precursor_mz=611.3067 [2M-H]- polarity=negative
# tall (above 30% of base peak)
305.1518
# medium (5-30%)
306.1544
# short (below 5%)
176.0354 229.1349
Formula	C16H22N2O4
Fragments	305.1518 C16H21N2O4-, 229.1349 C14H17N2O-, 176.0354 C9H6NO3-
Smiles	COC1(C)CCCN(C(=O)NCc2cccc(C(=O)O)c2)C1
Instrument	Bruker timsTOF Pro 2
Collision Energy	40 eV
Ccs	245.5
